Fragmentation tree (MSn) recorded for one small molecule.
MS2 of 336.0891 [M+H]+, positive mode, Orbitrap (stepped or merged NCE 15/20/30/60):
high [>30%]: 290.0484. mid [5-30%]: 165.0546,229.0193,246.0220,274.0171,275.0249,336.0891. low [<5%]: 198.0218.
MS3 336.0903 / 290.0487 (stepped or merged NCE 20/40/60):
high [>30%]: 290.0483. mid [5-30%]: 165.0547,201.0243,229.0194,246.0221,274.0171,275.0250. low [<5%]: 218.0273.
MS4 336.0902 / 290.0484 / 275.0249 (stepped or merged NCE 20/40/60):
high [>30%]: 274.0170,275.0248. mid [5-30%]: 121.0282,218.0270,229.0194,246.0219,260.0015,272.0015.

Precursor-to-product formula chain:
C16H18NO5S+, minus C2H6O gives C14H12NO4S+, minus CH3 gives C13H9NO4S+
1. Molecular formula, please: C16H17NO5S
2. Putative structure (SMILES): CCOC(=O)c1nc(C)sc1C(=O)c1ccc(OC)c(OC)c1
